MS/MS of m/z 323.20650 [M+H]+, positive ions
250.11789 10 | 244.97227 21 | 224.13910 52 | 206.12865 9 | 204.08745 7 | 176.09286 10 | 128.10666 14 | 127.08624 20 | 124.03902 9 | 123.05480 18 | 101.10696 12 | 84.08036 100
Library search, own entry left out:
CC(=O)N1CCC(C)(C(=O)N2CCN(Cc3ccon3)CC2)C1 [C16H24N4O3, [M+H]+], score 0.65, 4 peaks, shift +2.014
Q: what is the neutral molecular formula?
C16H26N4O3
Assign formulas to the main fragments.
224.13910 C11H18N3O2+, 128.10666 C7H14NO+, 127.08624 C6H11N2O+, 123.05480 C6H7N2O+, 84.08036 C5H10N+
Suggested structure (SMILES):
N(C(=O)Cc1cc(C)on1)C1CCN(C(=O)NC(C)(C)C)CC1
MS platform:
Orbitrap ID-X
Which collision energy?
NCE 30
